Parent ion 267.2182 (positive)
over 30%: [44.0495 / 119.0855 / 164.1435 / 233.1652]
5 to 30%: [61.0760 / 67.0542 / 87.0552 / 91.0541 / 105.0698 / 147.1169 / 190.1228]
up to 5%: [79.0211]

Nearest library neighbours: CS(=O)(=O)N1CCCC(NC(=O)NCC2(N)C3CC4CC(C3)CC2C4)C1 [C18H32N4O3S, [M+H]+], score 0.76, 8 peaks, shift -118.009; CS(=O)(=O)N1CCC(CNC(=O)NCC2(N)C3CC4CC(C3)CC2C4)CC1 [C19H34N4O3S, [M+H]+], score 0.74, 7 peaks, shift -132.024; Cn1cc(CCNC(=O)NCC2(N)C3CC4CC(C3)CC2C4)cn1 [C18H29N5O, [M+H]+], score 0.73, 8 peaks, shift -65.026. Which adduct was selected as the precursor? [M+H]+. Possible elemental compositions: C14H26N4O (+1.0 ppm), C11H27FN4O2 (-3.3 ppm). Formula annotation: C14H26N4O. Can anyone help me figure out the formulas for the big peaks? 233.1652 C14H21N2O+, 164.1435 C11H18N+, 119.0855 C9H11+, 61.0760 C2H9N2+, 44.0495 C2H6N+. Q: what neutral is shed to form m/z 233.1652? H6N2. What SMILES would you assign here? C12CC3CC(C1)C(N)(CNC(=O)NCCN)C(C2)C3. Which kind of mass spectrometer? Orbitrap ID-X. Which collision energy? 60% (normalized).
